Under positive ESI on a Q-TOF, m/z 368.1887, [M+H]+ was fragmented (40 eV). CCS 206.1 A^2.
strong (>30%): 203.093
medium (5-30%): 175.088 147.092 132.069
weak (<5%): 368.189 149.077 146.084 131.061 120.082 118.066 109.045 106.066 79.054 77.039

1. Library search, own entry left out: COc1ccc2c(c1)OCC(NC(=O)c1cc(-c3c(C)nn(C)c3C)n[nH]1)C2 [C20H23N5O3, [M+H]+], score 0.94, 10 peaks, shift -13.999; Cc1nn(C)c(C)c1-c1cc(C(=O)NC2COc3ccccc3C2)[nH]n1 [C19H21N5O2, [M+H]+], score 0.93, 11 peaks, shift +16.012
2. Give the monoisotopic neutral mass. 367.1808
3. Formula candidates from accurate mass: C20H22FN5O (+1.6 ppm), C13H30N5O3PS (+2.0 ppm), C20H25N5S (-4.5 ppm), C17H28F3NO2S (+5.8 ppm), C15H31ClN3O3P (+6.2 ppm); 47 CHNOPSFCl formulas within 10 ppm
4. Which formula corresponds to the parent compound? C20H22FN5O
5. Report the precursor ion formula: C20H23FN5O+
6. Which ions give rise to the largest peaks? 203.093 C10H11N4O+
7. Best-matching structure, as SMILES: Cc1nn(C)c(C)c1-c1cc(C(=O)NC2CC(c3ccccc3F)C2)[nH]n1
